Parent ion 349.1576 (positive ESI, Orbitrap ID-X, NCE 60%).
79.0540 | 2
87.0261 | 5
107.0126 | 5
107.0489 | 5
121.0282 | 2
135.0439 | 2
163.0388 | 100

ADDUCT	[M+H]+
FORMULA	C18H24N2O3S
PRECURSOR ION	C18H25N2O3S+
FRAGMENTS	163.0388 C9H7O3+; 107.0489 C7H7O+; 87.0261 C4H7S+
GROUPS	amide, tertiary amine, thioether, benzene ring
SMILES	O=C(c1cccc2c1OCCO2)N1CCCN(C2CCSC2)CC1
